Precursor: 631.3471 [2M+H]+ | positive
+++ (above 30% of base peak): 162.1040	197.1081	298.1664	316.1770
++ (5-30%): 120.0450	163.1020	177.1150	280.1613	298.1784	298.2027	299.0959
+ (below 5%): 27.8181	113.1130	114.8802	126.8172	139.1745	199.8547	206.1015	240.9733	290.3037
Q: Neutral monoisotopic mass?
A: 315.1695
Q: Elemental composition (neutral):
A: C16H21N5O2
Q: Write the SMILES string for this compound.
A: Cc1ccc(C(=O)NCC2CC(c3nncn3C)CC2O)cn1
Q: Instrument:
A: Bruker timsTOF Pro 2
Q: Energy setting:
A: 60 eV
Q: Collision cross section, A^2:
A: 288.0
